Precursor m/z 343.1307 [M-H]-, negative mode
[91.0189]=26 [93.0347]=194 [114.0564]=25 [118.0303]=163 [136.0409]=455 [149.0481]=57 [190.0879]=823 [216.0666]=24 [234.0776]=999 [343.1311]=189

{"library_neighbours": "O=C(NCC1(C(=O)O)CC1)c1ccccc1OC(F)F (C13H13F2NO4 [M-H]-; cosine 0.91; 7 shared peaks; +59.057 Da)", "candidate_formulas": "C18H26ClFOS (+0.8 ppm), C18H20N2O5 (+2.2 ppm), C10H23Cl2FN8 (-7.8 ppm); 71 CHNOPSFCl formulas within 10 ppm", "formula": "C18H20N2O5", "fragments": "234.0776 C12H12NO4-; 190.0879 C11H12NO2-; 149.0481 C8H7NO2-; 136.0409 C7H6NO2-; 118.0303 C7H4NO-; 93.0347 C6H5O-", "groups": "carboxylic acid; amide; benzene ring; pyrrolidine", "smiles": "Cc1noc(C)c1COc1ccccc1C(=O)N1CCC(C(=O)O)C1", "instrument": "Bruker timsTOF Pro 2", "collision_energy": "stepped 20/40/60 eV", "ccs": "180.8"}
